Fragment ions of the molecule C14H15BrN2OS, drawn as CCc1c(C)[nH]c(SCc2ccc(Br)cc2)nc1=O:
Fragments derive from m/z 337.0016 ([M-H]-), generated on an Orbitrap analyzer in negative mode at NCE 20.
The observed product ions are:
strong (>30%): 337.0013 [C14H14BrN2OS-]
medium (5-30%): 303.0134
weak (<5%): 137.0714 [C7H9N2O-]
